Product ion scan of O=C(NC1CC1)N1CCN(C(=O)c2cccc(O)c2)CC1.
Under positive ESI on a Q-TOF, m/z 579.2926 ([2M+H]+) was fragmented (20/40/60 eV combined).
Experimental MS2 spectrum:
mz_array <- c(93.034, 121.028, 190.087, 233.093, 290.150)
intensity_array <- c(13, 49, 8, 23, 100)
label <- c("C6H5O+", "C7H5O2+", "C11H12NO2+", "C12H13N2O3+", "C15H20N3O3+")
